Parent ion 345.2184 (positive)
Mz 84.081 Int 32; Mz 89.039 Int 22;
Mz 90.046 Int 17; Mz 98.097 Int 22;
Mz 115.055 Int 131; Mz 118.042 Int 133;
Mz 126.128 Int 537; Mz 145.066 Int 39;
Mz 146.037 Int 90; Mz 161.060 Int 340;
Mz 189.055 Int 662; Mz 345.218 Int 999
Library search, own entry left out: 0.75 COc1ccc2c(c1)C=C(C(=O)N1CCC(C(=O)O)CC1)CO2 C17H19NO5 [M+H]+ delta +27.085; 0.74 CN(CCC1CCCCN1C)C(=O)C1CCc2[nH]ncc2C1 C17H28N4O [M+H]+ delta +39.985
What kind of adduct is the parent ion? [M+H]+
Formula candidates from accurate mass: C20H28N2O3 (+3.3 ppm), C18H25FN6 (-3.9 ppm), C20H28F4 (-4.6 ppm), C17H32ClF3O (+5.1 ppm); 26 CHNOPSFCl formulas within 10 ppm
Elemental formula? C20H28N2O3
Proposed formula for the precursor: C20H29N2O3+
Fragment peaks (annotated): 189.055 C11H9O3+; 161.060 C10H9O2+; 126.128 C8H16N+; 118.042 C8H6O+; 115.055 C9H7+
Peaks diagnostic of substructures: 84.081 = tetrahydropyridinium (piperidine type)
Report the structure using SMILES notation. CCCN1CCC(N(C)C(=O)C2=Cc3cccc(OC)c3OC2)CC1
MS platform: Bruker timsTOF Pro 2
Collision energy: stepped 20/40/60 eV
CCS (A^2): 191.8
